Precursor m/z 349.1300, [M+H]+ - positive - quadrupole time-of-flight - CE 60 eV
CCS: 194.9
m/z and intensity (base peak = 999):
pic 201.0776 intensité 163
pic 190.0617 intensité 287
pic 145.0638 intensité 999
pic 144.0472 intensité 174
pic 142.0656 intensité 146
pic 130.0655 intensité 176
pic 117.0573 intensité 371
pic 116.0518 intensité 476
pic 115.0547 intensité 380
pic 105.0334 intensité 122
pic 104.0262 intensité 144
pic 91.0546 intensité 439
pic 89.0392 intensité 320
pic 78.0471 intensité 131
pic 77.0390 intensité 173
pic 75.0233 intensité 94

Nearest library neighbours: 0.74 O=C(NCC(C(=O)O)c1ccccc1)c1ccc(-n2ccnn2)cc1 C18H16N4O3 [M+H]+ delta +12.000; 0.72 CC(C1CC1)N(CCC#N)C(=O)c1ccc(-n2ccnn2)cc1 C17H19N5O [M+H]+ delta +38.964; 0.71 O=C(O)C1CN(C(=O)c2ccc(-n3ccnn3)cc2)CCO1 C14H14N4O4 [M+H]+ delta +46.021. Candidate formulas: C19H16N4O3 (+1.4 ppm), C13H26F2O4S2 (-3.8 ppm), C10H21N8O2PS (-5.3 ppm), C16H26ClO4P (-8.6 ppm); 88 CHNOPSFCl formulas within 10 ppm. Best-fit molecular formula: C19H16N4O3. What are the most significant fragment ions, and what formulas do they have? 145.0638 C10H9O+, 130.0655 C9H8N+, 117.0573 C8H7N+, 116.0518 C8H6N+, 115.0547 C9H7+, 91.0546 C7H7+, 89.0392 C7H5+, 77.0390 C6H5+. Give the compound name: 2-[4-(1H-1,2,3-triazol-1-yl)benzoyl]-1,2,3,4-tetrahydroisoquinoline-3-carboxylic acid. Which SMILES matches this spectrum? O=C(O)C1Cc2ccccc2CN1C(=O)c1ccc(-n2ccnn2)cc1.
